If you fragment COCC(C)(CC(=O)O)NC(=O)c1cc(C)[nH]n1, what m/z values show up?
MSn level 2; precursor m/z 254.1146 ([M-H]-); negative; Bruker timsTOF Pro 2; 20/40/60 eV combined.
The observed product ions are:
81.046:33 124.052:999 129.056:122 178.099:24 179.071:26 194.094:58 210.125:39 254.115:463
CCS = 160.0
